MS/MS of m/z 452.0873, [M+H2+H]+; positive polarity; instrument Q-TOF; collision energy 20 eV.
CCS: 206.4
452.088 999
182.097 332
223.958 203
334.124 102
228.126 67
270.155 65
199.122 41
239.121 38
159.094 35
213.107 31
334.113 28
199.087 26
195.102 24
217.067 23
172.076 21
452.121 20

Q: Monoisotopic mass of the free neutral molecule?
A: 449.0635
Q: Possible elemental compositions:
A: C20H20ClN3O3S2 (+2.0 ppm), C12H22Cl2N5O7P (+2.2 ppm), C17H15F4N3O5S (-5.5 ppm), C23H16ClN3O3S (+9.5 ppm); 349 CHNOPSFCl formulas within 10 ppm
Q: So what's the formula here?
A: C20H20ClN3O3S2
Q: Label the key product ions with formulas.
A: 334.124 C16H20N3O3S+; 199.122 C13H15N2+; 182.097 C13H12N+
Q: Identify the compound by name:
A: 5-chloro-N-{2-[4-(1H-indol-3-yl)-1,2,3,6-tetrahydropyridin-1-yl]-2-oxoethyl}-N-methylthiophene-2-sulfonamide
Q: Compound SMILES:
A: c1ccc2c(C3=CCN(C(=O)CN(C)S(=O)(=O)c4ccc(Cl)s4)CC3)c[nH]c2c1
